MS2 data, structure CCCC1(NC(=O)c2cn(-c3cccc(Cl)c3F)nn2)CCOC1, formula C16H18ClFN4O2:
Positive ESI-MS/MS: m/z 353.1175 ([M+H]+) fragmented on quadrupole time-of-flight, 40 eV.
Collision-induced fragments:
195.9969 100
135.0487 39
168.0020 31
170.0175 21
150.0593 11
113.0973 8 C7H13O+
213.0231 8
195.0123 7
95.0865 7 C7H11+
83.0866 6 C6H11+
171.0158 3
178.0538 2
146.0173 2
